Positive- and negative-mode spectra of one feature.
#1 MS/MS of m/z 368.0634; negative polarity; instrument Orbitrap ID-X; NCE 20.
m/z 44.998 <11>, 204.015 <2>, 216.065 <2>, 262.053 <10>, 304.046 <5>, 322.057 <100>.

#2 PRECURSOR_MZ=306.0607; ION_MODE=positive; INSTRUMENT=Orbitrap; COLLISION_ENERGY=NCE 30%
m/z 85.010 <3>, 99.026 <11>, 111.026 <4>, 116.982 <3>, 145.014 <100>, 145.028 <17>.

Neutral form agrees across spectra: 323.0652 from 368.0634 as [M+HCOO]-, 323.0640 from 306.0607 as [M+H-H2O]+.
1. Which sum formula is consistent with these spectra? C15H17NO3S2
2. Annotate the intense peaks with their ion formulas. from the [M+H-H2O]+ precursor, 145.028 C9H5O2+; 145.014 C6H9S2+; 116.982 C4H5S2+; 111.026 C6H7S+; 99.026 C5H7S+
3. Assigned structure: O=C(NCC1(O)CSCCSC1)c1cc2ccccc2o1
4. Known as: N-[(6-Hydroxy-1,4-dithiepan-6-yl)methyl]-1-benzofuran-2-carboxamide
